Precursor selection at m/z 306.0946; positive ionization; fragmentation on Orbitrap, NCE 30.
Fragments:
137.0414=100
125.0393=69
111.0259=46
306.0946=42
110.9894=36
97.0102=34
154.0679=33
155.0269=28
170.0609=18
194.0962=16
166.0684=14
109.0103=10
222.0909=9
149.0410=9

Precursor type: [M+H]+
Theoretical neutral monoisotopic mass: 305.0886
Molecular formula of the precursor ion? C16H17FNO2S+
Interpreted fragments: 170.0609 C8H9FNO2+; 166.0684 C9H12NS+; 154.0679 C8H12NS+; 137.0414 C8H9S+; 125.0393 C7H6FO+; 111.0259 C6H7S+; 109.0103 C6H5S+; 97.0102 C5H5S+
Assignment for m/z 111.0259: C6H7S+
Proposed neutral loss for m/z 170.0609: C8H8S
Formula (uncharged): C16H16FNO2S
What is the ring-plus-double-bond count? 9
Substructures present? amide, benzene ring, thiophene, aryl fluoride
Structure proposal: O=C(COc1ccccc1F)NCC1(c2cccs2)CC1
